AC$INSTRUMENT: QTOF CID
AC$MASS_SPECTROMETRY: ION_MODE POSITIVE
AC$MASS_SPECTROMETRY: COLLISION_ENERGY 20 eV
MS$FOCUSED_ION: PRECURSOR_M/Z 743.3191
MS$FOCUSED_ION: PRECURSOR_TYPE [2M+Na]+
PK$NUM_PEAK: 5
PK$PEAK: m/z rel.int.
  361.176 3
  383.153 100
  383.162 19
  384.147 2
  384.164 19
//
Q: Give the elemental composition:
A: C17H23F3N2O3
